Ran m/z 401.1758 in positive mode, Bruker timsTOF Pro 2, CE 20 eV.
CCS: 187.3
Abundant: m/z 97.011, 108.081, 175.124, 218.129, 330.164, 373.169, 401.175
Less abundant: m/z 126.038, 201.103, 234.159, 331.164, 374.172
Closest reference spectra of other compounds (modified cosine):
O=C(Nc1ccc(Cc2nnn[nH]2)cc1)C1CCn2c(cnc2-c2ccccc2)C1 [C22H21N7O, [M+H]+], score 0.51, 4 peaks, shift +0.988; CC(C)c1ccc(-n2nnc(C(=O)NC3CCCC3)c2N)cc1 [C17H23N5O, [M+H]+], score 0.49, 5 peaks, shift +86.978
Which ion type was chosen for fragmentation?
[M+H]+
Candidate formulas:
C19H24N6O2S (+0.9 ppm), C13H26F2N6O4S (-4.8 ppm), C26H25ClN2 (-5.3 ppm); 123 CHNOPSFCl formulas within 10 ppm
Elemental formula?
C19H24N6O2S
Mass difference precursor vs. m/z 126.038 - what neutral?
C13H17N5O2
Proposed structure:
CC(=O)N(Cc1ccsc1)C1CC12CCN(C(=O)C1(n3cnnn3)CC1)CC2
